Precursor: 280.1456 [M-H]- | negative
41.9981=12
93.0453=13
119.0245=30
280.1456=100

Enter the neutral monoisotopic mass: 281.1528. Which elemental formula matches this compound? C17H19N3O. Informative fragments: 41.9981 = cyanate. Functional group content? urea, benzene ring, pyridine, pyrrolidine. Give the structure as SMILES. c1cccc(CC2CCN(C(=O)Nc3ccncc3)C2)c1. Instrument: Orbitrap ID-X. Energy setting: merged NCE 20/45/60.
